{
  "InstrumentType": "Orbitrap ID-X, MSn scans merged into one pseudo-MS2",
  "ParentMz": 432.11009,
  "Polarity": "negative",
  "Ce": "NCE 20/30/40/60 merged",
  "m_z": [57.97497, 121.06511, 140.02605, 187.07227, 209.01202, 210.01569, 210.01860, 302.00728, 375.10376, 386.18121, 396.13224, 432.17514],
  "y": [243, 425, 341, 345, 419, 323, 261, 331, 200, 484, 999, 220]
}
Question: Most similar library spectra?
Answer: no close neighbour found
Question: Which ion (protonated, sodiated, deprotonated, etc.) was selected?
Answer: [M+Cl]-
Question: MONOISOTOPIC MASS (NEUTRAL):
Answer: 397.1418
Question: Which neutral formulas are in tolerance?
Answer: C24H22ClF2N (-0.5 ppm), C14H20ClF4N7 (+0.5 ppm), C9H26ClF2N9S2 (-0.6 ppm), C19H20ClN7O (-2.8 ppm); 64 CHNOPSFCl formulas within 5 ppm
Question: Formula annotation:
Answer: C19H20ClN7O
Question: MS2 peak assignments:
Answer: 396.13224 C19H19ClN7O-; 187.07227 C8H7N6-
Question: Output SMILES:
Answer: Cc1ccc(NC(=O)C2CCCN(c3ccc(-n4cncn4)nn3)C2)c(Cl)c1
